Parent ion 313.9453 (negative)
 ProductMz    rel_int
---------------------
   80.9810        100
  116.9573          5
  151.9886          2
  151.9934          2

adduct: [M-H]-
neutral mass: 314.9524
candidate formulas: C12H7Cl2NO3S (+0.7 ppm), C7H5F3N3O2PS2 (+4.1 ppm), C8H5ClF2NO6P (+4.7 ppm), C12HClF3NO4 (-6.5 ppm); 50 CHNOPSFCl formulas within 10 ppm
formula: C12H7Cl2NO3S
smiles: O=C(O)c1ccc(Cl)c(NC(=O)c2ccc(Cl)s2)c1
name: 4-chloro-3-(5-chlorothiophene-2-amido)benzoic acid
instrument: Bruker timsTOF Pro 2
collision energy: 60 eV
ccs: 162.7
